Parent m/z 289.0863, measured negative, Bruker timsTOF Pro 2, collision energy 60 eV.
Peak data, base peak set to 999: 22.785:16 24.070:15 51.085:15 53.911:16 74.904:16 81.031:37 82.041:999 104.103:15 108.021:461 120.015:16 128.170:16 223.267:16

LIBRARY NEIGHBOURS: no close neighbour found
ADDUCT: [M-H]-
CANDIDATE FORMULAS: C14H15ClN4O (+0.5 ppm), C9H20FO7P (+1.8 ppm), C19H14O3 (-2.5 ppm), C8H17ClF2N4O3 (-7.4 ppm), C14H20ClFOS (+9.8 ppm); 48 CHNOPSFCl formulas within 10 ppm
FORMULA: C14H15ClN4O
SMILES: O=C(Nc1cn[nH]c1)NC1(c2ccc(Cl)cc2)CCC1
